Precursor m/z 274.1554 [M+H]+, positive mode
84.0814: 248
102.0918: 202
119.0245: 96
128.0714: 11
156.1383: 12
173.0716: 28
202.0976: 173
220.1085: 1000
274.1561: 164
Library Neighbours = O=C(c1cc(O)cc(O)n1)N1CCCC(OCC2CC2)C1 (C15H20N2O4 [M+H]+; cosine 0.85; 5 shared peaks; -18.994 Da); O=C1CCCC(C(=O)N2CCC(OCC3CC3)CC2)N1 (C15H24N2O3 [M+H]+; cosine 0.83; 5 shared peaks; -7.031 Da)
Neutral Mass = 273.1477
Formula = C15H19N3O2
Fragments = 220.1085 C11H14N3O2+, 202.0976 C11H12N3O+, 119.0245 C6H3N2O+, 102.0918 C5H12NO+, 84.0814 C5H10N+
Diagnostic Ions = 84.0814 = tetrahydropyridinium (piperidine type)
Smiles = N1(C(=O)c2c[nH]c(C#N)c2)CCCC(OCC2CC2)C1
Instrument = Bruker timsTOF Pro 2
Collision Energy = 20 eV
Ccs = 168.1
